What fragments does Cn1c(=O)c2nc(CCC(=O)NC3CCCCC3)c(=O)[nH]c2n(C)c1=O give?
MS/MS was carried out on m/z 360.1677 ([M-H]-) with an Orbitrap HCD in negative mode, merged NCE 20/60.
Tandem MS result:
40.0197 (3, C2H2N-), 41.9981 (3, CNO-), 205.0361 (24, C8H5N4O3-), 217.0726 (10, C10H9N4O2-), 220.0596 (43, C9H8N4O3-), 233.0676 (15, C10H9N4O3-), 261.0624 (4, C11H9N4O4-), 360.1678 (100, C17H22N5O4-)
